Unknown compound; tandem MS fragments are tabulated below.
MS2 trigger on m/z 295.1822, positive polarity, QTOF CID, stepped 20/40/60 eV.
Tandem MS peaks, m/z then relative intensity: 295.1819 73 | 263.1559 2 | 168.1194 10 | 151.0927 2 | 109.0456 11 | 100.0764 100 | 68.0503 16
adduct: [M+H]+
formula: C16H23FN2O2
smiles: COC1CNC(C(=O)NCC(C)(C)c2cccc(F)c2)C1
